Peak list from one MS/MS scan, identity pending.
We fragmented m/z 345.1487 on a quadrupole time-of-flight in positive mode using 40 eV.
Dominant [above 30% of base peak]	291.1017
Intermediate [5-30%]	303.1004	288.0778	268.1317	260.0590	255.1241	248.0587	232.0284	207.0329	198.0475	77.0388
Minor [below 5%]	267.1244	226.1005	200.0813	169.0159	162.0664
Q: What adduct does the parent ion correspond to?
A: [M+H]+
Q: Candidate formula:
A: C18H21ClN4O
Q: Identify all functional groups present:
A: tertiary amine; aniline nitrogen; benzene ring; piperazine; aryl chloride
Q: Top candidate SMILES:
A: O=c1c(Cl)c(N2CCN(CC3CC3)CC2)cnn1-c1ccccc1
